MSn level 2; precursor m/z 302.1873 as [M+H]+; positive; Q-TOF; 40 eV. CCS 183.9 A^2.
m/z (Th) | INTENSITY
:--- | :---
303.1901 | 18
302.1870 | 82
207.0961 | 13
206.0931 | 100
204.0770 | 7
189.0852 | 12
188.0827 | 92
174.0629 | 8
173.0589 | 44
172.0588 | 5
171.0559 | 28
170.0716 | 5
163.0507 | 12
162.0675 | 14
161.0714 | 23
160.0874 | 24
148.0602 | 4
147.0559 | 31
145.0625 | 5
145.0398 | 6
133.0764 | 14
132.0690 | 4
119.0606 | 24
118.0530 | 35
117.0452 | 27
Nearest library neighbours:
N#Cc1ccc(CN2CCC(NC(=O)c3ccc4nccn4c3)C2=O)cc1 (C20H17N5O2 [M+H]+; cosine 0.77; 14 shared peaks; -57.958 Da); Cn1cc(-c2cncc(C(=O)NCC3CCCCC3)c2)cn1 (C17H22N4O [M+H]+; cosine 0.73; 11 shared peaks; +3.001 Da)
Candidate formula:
C17H23N3O2
Composition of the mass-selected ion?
C17H24N3O2+
Can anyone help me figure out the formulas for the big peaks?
206.0931 C10H12N3O2+, 188.0827 C10H10N3O+, 171.0559 C10H7N2O+, 147.0559 C8H7N2O+, 118.0530 C7H6N2+
Structural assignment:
O=C(NCCOC1CCCCCC1)c1ccc2nccn2c1
Common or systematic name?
N-[2-(cycloheptyloxy)ethyl]imidazo[1,2-a]pyridine-6-carboxamide
